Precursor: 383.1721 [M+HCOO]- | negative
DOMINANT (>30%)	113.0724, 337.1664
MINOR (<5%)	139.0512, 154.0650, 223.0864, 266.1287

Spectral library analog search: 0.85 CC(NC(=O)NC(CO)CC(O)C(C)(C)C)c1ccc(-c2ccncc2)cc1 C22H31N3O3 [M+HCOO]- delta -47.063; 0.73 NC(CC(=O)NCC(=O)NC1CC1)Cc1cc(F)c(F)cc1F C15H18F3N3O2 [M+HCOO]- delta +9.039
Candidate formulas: C19H22N4O2 (-1.1 ppm), C10H24FN8O2P (-1.4 ppm), C16H31FO2S2 (-3.1 ppm); 36 CHNOPSFCl formulas within 10 ppm
State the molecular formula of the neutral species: C19H22N4O2
Present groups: lactam, urea, benzene ring, pyridine
Structure, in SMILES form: CC(NC(=O)N1CCNC(=O)CC1)c1ccc(-c2cccnc2)cc1
Instrument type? Bruker timsTOF Pro 2
Collision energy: 20/40/60 eV combined
CCS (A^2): 199.7
